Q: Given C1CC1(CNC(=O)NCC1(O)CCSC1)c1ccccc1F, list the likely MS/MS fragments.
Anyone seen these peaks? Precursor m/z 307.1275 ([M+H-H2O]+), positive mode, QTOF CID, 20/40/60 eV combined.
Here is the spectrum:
strong (>30%): 99.0264 [C5H7S+] 307.1273 [C16H20FN2OS+]
medium (5-30%): 65.0386 [C5H5+] 109.0447 [C7H6F+] 116.0525 [C5H10NS+] 149.0766 [C10H10F+] 166.1033 [C10H13FN+]
weak (<5%): 97.0118 101.0385 [C8H5+] 121.0457 [C8H6F+] 134.0534 [C9H7F+] 134.0646 [C5H12NOS+] 137.0643 [C8H8FN+] 159.0598 221.1094 [C12H14FN2O+]
Ion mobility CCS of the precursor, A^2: 167.4
